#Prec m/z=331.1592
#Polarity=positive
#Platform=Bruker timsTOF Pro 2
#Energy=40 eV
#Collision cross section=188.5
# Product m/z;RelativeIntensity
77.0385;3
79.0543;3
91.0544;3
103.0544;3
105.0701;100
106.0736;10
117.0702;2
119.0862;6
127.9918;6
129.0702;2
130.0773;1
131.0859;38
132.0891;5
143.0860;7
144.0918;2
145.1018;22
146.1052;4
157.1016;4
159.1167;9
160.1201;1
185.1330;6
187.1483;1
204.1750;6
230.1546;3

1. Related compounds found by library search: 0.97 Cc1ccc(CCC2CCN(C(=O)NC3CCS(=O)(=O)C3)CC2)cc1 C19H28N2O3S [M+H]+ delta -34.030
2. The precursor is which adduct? [M+H]+
3. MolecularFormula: C17H22N4OS
4. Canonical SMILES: Cc1ccc(CCC2CCN(C(=O)Nc3nncs3)CC2)cc1
